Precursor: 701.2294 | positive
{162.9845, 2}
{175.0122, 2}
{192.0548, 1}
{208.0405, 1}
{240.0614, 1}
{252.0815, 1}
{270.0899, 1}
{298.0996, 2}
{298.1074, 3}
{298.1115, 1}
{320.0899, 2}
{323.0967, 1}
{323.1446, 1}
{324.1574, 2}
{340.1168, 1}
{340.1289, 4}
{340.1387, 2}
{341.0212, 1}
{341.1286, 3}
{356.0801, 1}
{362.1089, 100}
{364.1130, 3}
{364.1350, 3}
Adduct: [2M+Na]+
Formula: C16H16F3N3O2
Rdbe: 9
Groups: amide, benzene ring, pyrazole, trifluoromethyl
Smiles: CC1(NC(=O)c2ccc(Cn3ccc(C(F)(F)F)n3)cc2)COC1
Name: N-(3-methyloxetan-3-yl)-4-{[3-(trifluoromethyl)-1H-pyrazol-1-yl]methyl}benzamide
Instrument: Bruker timsTOF Pro 2
Collision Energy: 60 eV
Ccs: 238.9
